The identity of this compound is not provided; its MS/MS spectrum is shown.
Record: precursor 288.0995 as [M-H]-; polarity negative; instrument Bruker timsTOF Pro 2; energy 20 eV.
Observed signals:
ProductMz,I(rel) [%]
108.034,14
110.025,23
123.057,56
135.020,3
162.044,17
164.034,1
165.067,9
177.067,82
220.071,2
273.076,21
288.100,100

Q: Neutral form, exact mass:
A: 289.1063
Q: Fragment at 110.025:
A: C5H4NO2-
Q: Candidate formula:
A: C14H15N3O4
Q: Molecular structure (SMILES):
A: COc1ccc(NC(=O)CCNC(=O)c2ccoc2)cn1
